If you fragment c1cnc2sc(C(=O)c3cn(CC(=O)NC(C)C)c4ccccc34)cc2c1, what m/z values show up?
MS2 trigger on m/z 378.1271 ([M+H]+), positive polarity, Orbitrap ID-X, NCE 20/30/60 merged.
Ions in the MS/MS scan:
100.0754	21
130.0649	20
134.0058	77
136.0215	64
144.0442	108
148.0215	20
152.0163	47
162.0007	999
243.1131	79
291.0588	111
319.0535	54
378.1271	394
